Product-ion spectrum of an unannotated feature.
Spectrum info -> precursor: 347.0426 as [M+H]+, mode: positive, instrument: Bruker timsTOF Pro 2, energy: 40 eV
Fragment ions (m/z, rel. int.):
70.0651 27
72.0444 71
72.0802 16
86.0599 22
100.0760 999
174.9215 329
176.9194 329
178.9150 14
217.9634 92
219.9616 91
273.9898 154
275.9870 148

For [M+H]+ the neutral molecule weighs 347.0426 - 1.0073 = 346.0353.
The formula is C13H19BrN2O2S (+0.8 ppm, RDBE 5).
Peak-by-peak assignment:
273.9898 C10H13BrNOS+, loss of C3H7NO
217.9634 C7H9BrNS+, loss of C6H11NO2
174.9215 C5H4BrS+, loss of C8H16N2O2
100.0760 C5H10NO+, loss of C8H10BrNOS
72.0444 C3H6NO+, loss of C10H14BrNOS
Which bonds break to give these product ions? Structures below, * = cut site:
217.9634 *C(c1cc(Br)cs1)N(C)C
174.9215 *C(*)c1cc(Br)cs1
100.0760 *N1CCCOCC1
Pretty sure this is 2-(4-bromothiophen-2-yl)-2-(dimethylamino)-1-(1,4-oxazepan-4-yl)ethan-1-one, C13H19BrN2O2S, SMILES CN(C)C(C(=O)N1CCCOCC1)c1cc(Br)cs1.
